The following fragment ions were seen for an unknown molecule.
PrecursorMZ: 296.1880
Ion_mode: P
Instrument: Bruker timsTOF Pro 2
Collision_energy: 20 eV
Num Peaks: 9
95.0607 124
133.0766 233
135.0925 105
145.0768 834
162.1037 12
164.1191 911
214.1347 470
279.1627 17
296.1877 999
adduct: [M+H]+
formula: C17H21N5
smiles: Cn1cc(C2CCCN2Cc2nc3ccccc3n2C)cn1
